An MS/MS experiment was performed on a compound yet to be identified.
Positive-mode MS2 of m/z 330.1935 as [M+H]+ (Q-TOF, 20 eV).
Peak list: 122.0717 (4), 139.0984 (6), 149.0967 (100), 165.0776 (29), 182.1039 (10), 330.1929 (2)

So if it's [M+H]+, the molecule itself is 330.1935 - 1.0073 = 329.1862 Da.
25 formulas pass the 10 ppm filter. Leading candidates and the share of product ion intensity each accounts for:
C17H23N5O2 +3.2 ppm, 100%
C12H24ClN9 +5.8 ppm, 100%
C16H27NO6 +7.2 ppm, 100%
C12H21F2N9 -7.8 ppm, 100%
Fragment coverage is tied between C17H23N5O2 and C12H24ClN9; the assignment is C17H23N5O2 (+3.2 ppm, RDBE 9).
Product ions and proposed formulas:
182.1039 C7H12N5O+, loss of C10H12O
165.0776 C7H9N4O+, loss of C10H15NO
149.0967 C10H13O+, loss of C7H11N5O
139.0984 C6H11N4+, loss of C11H13NO2
122.0717 C6H8N3+, loss of C11H16N2O2
Substructure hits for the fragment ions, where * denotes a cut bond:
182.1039 *NC(=O)NCCNc1ncccn1
165.0776 *C(=O)NCCNc1ncccn1
149.0967 *C(C)c1cc(C)ccc1OC
139.0984 *NCCNc1ncccn1
Everything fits COc1ccc(C)cc1C(C)NC(=O)NCCNc1ncccn1, a C17H23N5O2 molecule.
